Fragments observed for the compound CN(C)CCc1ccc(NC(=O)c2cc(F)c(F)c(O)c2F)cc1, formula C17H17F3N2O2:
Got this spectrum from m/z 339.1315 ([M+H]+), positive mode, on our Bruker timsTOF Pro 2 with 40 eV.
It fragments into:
Abundant: 120.0816, 175.0008
Less abundant: 121.0657
Low abundance: 77.0389, 93.0705, 103.0549, 119.0110, 128.0508, 146.0606, 147.0062, 174.0172, 276.0614, 294.0738
Ion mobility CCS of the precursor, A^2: 183.8
